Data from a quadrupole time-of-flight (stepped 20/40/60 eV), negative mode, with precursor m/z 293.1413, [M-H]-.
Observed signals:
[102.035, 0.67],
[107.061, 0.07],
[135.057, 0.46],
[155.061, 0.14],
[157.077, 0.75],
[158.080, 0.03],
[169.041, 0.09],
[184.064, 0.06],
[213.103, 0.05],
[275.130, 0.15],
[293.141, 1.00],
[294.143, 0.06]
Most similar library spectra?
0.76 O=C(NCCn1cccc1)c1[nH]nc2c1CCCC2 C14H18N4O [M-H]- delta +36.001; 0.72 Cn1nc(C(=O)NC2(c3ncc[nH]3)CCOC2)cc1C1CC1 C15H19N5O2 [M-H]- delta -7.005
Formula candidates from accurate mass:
C14H27FOS2 (-0.5 ppm), C17H18N4O (+1.8 ppm), C11H20F2N4O3 (-6.0 ppm), C13H24ClFN2O2 (-8.4 ppm); 21 CHNOPSFCl formulas within 10 ppm
Best-fit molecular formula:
C17H18N4O
What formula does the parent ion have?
C17H17N4O-
Which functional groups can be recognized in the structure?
amide, nitrile, benzene ring, imidazole
SMILES:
CC(Cc1cnc[nH]1)C(=O)NC1(c2cccc(C#N)c2)CC1
